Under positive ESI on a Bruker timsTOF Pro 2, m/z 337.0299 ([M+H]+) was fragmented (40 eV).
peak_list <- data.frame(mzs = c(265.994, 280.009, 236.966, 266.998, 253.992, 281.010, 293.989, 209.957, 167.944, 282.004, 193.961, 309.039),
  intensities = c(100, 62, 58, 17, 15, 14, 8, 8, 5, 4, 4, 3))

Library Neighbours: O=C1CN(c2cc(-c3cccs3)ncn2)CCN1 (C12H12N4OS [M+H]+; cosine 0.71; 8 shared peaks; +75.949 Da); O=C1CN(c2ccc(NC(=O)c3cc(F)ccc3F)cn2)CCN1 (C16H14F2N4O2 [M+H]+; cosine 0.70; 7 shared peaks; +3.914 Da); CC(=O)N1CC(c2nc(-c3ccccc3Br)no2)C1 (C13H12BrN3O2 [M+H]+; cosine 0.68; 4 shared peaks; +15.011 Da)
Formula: C13H13BrN4O2
Fragments: 293.989 C11H9BrN3O2+, 280.009 C11H11BrN3O+, 265.994 C10H9BrN3O+, 253.992 C9H9BrN3O+, 236.966 C9H6BrN2O+
Rdbe: 9
Name: 6-bromo-3-methyl-2-(3-oxopiperazin-1-yl)-3,4-dihydroquinazolin-4-one
Smiles: Cn1c(N2CCNC(=O)C2)nc2ccc(Br)cc2c1=O
